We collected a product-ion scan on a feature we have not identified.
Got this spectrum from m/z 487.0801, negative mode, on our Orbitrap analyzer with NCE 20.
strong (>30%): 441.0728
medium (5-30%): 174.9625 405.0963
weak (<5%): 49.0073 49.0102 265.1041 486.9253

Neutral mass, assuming [M+HCOO]-: 487.0801 - 44.9982 = 442.0819 Da.
Mass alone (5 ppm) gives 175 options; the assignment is C21H21ClF2O4S, error +0.4 ppm, RDBE 10.
Which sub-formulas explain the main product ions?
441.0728 C21H20ClF2O4S-, loss of formic acid from the adduct (CH2O2)
405.0963 C21H19F2O4S-, loss of CH3ClO2
174.9625 C6H4ClO2S-, loss of C16H18F2O4
Cleaved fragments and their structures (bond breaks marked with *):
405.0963 *c1ccc(S(=O)(=O)C2(c3cc(F)ccc3F)CCC(CCC(=O)O)CC2)cc1
174.9625 *S(=O)(=O)c1ccc(Cl)cc1
Result: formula C21H21ClF2O4S, SMILES O=C(O)CCC1CCC(c2cc(F)ccc2F)(S(=O)(=O)c2ccc(Cl)cc2)CC1
Chiral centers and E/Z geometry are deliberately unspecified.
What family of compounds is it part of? Lipids and lipid-like molecules > Fatty Acyls > Fatty acids and conjugates
